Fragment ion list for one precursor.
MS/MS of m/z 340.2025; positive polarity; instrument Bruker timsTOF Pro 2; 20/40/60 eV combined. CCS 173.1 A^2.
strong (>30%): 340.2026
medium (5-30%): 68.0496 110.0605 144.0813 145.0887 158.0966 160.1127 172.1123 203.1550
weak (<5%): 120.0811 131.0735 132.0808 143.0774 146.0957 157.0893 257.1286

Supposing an [M+H]+ ion, M works out to 340.2025 - 1.0073 = 339.1952 Da.
Even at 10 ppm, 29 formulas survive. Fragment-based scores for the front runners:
C20H25N3O2 +1.6 ppm, 94%
C13H22FN9O +6.2 ppm, 94%
C17H29N3O2S -8.3 ppm, 94%
Rather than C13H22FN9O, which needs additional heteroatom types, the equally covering C20H25N3O2 is selected (+1.6 ppm, RDBE 10).
Key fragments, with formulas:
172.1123 C12H14N+, loss of C8H12N2O2
160.1127 C11H14N+, loss of C9H12N2O2
144.0813 C10H10N+, loss of C10H16N2O2
110.0605 C6H8NO+, loss of C14H18N2O
68.0496 C4H6N+, loss of C16H20N2O2
Substructures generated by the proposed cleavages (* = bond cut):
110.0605 *Cc1c(C)noc1C
68.0496 *CCN(C)C*
This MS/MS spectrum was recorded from Cc1ccc2c(c1)C1CN(C)CCC1N2C(=O)Cc1c(C)noc1C, which has the formula C20H25N3O2.
